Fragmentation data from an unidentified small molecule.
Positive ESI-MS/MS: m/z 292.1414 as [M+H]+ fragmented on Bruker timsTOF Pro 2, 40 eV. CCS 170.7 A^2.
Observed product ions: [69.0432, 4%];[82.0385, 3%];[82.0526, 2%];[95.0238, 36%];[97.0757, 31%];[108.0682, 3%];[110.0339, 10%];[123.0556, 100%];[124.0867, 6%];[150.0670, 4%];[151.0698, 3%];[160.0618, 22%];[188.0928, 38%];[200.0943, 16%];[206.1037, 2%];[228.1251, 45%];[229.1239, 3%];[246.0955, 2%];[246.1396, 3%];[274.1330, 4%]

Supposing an [M+H]+ ion, M works out to 292.1414 - 1.0073 = 291.1341 Da.
Formula: C13H17N5O3, +3.4 ppm, RDBE 8 (one of 19 candidates at 10 ppm).
With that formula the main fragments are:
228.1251 C12H14N5+, loss of CH4O3
160.0618 C7H6N5+, loss of C6H12O3
123.0556 C6H7N2O+, loss of C7H11N3O2
97.0757 C5H9N2+, loss of C8H9N3O3
95.0238 C4H3N2O+, loss of C9H15N3O2
Putative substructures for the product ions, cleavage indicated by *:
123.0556 *C(=O)c1cnn(CC)c1
97.0757 *c1cnn(CC)c1
95.0238 *C(=O)c1cnn(*)c1
The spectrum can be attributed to 2-[3-(1-ethyl-1H-pyrazole-4-amido)-1H-pyrazol-1-yl]-2-methylpropanoic acid, C13H17N5O3, CCn1cc(C(=O)Nc2ccn(C(C)(C)C(=O)O)n2)cn1.
